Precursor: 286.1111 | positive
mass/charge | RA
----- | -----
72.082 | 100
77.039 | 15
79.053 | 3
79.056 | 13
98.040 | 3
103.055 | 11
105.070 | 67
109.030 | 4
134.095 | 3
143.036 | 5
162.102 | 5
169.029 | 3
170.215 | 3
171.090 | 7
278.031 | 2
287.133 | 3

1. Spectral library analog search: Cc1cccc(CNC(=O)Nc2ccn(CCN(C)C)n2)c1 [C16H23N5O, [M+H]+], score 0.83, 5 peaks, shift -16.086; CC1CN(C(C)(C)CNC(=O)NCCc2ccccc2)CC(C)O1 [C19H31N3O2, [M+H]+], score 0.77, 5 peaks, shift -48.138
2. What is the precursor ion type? [M+H]+
3. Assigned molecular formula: C13H19NO4S
4. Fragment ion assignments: 105.070 C8H9+; 103.055 C8H7+; 79.053 C6H7+; 77.039 C6H5+; 72.082 C4H10N+
5. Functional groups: carboxylic acid, sulfonamide, benzene ring
6. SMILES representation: CCc1ccccc1S(=O)(=O)N(CC)C(C)C(=O)O
7. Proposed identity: 2-(N-ethyl-2-ethylbenzenesulfonamido)propanoic acid
8. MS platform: Bruker timsTOF Pro 2
9. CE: stepped 20/40/60 eV
10. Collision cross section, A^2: 168.6
